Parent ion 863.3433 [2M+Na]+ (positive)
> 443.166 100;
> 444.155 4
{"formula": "C21H23F3N4O2", "rdbe": "11", "instrument": "Bruker timsTOF Pro 2", "collision_energy": "20/40/60 eV combined", "ccs": "285.7"}
